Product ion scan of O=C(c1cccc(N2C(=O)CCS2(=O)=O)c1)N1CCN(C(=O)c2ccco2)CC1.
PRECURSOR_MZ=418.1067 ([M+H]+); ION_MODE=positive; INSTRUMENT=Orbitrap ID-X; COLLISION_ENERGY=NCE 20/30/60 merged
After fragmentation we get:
strong (>30%): 238.017 [C10H8NO4S+]
medium (5-30%): 118.065 [C8H8N+] 146.023 165.996 [C7H4NO2S+] 418.107 [C19H20N3O6S+]
weak (<5%): 95.012 [C5H3O2+] 110.006 [C5H4NS+] 138.000 [C6H4NOS+] 146.060 [C9H8NO+]
